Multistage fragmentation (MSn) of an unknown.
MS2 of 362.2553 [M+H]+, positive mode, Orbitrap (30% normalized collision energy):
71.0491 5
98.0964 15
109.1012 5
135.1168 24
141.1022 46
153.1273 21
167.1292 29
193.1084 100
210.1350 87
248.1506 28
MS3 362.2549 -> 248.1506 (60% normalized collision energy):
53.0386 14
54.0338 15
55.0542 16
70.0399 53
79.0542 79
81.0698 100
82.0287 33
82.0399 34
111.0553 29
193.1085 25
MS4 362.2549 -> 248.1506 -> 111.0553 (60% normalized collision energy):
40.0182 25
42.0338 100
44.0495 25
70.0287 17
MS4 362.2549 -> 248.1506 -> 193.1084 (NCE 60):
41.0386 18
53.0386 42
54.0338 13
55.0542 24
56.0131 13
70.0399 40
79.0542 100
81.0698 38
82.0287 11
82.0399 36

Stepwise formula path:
C19H32N5O2+ -(C7H14O)-> C12H18N5O+ -(C7H11N3)-> C5H7N2O+
C19H32N5O2+ -(C7H14O)-> C12H18N5O+ -(C3H5N)-> C9H13N4O+
Top-ranked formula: C19H31N5O2. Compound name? N-{1-oxaspiro[5.5]undecan-4-yl}-3-[(1H-1,2,3-triazol-1-yl)methyl]piperidine-1-carboxamide. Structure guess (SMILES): O=C(NC1CCOC2(CCCCC2)C1)N1CCCC(Cn2ccnn2)C1.
